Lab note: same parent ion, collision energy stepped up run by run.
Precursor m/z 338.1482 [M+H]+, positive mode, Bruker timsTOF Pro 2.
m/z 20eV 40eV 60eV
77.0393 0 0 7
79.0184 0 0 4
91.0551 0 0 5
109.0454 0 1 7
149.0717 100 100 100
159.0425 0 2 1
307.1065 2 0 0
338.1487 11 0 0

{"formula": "C17H18F3N3O", "smiles": "CN(C(=O)c1cc2n(n1)CCCC2)C(c1ccccc1)C(F)(F)F"}
